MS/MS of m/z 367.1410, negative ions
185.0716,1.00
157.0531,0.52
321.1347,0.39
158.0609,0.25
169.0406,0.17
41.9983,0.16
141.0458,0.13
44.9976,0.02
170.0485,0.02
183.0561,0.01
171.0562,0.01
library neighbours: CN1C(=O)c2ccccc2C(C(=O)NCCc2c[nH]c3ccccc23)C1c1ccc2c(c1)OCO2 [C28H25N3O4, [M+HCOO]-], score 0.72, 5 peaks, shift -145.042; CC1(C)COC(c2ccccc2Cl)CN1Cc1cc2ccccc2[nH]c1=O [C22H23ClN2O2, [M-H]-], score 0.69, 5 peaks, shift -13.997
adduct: [M+HCOO]-
formula: C18H18N4O2
smiles: O=C(Cn1cc(-c2ccccc2)ncc1=O)NCCn1cccc1
instrument: Orbitrap ID-X, MSn scans merged into one pseudo-MS2
collision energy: stepped or merged NCE 15/20/40/60
